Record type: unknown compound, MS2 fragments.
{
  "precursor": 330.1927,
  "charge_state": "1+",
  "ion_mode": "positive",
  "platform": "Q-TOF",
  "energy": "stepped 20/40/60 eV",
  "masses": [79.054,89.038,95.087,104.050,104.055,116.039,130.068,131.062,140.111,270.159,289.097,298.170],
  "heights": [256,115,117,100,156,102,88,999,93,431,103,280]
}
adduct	[M+H]+
neutral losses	CH4O (methanol) to 298.170
formula	C17H23N5O2
smiles	C(NC(=O)CC1CCC(OC)CC1)c1ccc(-c2nnn[nH]2)cc1
name	2-(4-methoxycyclohexyl)-N-{[4-(1H-1,2,3,4-tetrazol-5-yl)phenyl]methyl}acetamide
